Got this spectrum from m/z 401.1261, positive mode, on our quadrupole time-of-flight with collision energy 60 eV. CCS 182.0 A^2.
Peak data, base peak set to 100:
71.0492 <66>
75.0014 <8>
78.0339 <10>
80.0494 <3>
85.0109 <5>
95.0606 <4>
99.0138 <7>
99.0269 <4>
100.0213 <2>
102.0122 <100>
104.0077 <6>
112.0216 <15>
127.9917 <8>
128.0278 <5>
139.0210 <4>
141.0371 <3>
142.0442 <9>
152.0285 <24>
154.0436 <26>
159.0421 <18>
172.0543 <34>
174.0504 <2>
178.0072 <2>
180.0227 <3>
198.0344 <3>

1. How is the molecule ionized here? [M+H]+
2. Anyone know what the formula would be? C17H19F3N4O2S
3. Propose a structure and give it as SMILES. CC(CNC(=O)Nc1nnc(C2CCCO2)s1)c1ccc(C(F)(F)F)cc1
